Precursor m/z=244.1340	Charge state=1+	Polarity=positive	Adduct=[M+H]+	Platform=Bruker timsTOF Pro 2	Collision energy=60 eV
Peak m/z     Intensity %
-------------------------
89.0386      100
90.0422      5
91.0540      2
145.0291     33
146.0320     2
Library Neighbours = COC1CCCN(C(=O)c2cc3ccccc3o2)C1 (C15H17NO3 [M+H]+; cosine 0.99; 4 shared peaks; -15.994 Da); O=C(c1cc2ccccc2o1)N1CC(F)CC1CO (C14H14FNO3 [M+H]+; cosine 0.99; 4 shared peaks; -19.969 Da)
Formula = C15H17NO2
Fragments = 145.0291 C9H5O2+, 89.0386 C7H5+
Groups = amide, benzene ring, piperidine, furan
Smiles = c12ccccc1oc(C(=O)N1CCC(C)CC1)c2
